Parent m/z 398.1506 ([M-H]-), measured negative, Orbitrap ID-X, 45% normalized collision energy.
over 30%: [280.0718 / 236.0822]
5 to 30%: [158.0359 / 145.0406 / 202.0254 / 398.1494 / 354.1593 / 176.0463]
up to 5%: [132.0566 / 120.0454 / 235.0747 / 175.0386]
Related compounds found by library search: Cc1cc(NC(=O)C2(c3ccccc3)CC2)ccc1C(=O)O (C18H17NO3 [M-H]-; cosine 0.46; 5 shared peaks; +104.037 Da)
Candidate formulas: C24H21N3O3 (-1.0 ppm), C19H21F4N3O2 (+2.2 ppm), C17H21N9OS (-2.8 ppm), C14H30N3O6PS (-3.5 ppm); 57 CHNOPSFCl formulas within 5 ppm
Formula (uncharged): C24H21N3O3
Give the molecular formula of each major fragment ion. 354.1593 C23H20N3O-, 280.0718 C15H10N3O3-, 236.0822 C14H10N3O-, 202.0254 C9H4N3O3-, 176.0463 C8H6N3O2-, 158.0359 C8H4N3O-, 145.0406 C8H5N2O-, 132.0566 C7H6N3-
Sum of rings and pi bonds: 16
Elucidated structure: O=C(O)c1ccc2c(c1)nc(NC(=O)c1ccccc1)n2CCCc1ccccc1
